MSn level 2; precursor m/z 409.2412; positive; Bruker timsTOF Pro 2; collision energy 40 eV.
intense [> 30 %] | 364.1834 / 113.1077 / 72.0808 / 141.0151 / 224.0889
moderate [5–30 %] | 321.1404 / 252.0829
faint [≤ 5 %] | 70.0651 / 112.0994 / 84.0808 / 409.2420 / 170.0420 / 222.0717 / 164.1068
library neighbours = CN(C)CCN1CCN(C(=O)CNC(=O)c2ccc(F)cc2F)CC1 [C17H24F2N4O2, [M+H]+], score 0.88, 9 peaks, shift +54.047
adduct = [M+H]+
candidate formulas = C21H30F2N4O2 (+0.6 ppm), C16H30F6N4O (+3.8 ppm), C11H31F3N10OS (-3.9 ppm); 63 CHNOPSFCl formulas within 10 ppm
formula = C21H30F2N4O2
precursor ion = C21H31F2N4O2+
smiles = CN(C)CCN1CCN(C(=O)C2CCN(C(=O)c3ccc(F)cc3F)CC2)CC1
